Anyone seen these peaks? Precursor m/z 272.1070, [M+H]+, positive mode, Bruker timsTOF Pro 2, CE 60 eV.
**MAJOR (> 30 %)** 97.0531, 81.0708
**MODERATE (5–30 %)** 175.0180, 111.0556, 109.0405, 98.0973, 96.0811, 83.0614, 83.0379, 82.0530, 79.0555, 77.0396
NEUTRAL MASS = 271.0991
PRECURSOR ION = C11H18N3O3S+
FRAGMENTS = 175.0180 C5H7N2O3S+, 98.0973 C6H12N+, 97.0531 C5H7NO+, 83.0614 C4H7N2+, 81.0708 C6H9+
FORMULA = C11H17N3O3S
RDBE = 5
GROUPS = sulfonamide, piperidine, pyrrolidine
SMILES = Cc1ncoc1CNS(=O)(=O)N1CC2CCC1C2
